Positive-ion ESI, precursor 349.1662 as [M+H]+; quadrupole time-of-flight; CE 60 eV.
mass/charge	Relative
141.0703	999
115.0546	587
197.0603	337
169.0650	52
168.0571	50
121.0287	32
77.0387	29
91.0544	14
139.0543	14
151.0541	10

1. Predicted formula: C20H20N4O2
2. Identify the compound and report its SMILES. c1ccccc1Oc1ccc(C(=O)N2CCn3c(CC)nnc3C2)cc1
